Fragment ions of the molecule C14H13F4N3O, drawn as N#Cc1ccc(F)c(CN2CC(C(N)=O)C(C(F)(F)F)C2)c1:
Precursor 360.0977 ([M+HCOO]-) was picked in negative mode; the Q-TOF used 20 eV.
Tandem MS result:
92.015: 124, 206.049: 153, 207.059: 92
234.067: 257, 274.080: 1000, 294.086: 983
CCS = 174.6
